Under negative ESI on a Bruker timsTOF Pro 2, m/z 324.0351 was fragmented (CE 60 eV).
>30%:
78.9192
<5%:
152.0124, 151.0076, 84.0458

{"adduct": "[M-H]-", "formula": "C13H16BrN3O2", "fragments": "78.9192 Br-", "diagnostic_ions": "78.9192 = bromide", "smiles": "NC(=O)CC(=O)N1CCN(c2cccc(Br)c2)CC1"}
